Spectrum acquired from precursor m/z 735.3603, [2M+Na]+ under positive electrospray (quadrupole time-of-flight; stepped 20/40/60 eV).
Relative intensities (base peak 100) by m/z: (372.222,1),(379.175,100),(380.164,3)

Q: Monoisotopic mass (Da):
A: 356.1848
Q: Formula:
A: C19H24N4O3
